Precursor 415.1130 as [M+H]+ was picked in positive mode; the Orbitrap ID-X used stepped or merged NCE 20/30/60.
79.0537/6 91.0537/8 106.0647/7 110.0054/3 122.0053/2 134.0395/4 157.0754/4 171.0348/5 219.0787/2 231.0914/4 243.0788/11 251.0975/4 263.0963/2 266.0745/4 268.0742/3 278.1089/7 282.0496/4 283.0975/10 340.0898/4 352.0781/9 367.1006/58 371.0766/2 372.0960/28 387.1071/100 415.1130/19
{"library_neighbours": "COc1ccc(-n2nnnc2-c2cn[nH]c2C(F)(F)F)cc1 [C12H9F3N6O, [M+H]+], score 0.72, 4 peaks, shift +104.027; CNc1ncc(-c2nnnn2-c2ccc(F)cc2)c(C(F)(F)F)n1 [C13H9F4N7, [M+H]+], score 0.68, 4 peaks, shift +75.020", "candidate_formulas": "C22H15FN6S (-1.4 ppm), C10H22ClF3N6O4S (-1.6 ppm), C20H24ClFO4S (-2.6 ppm); 117 CHNOPSFCl formulas within 5 ppm", "formula": "C22H15FN6S", "fragments": "243.0788 C11H8FN6+, 91.0537 C7H7+, 79.0537 C6H7+", "smiles": "c1(-n2nnnc2-c2cnc(-c3cccs3)nc2-c2ccccc2F)ccc(C)cc1"}
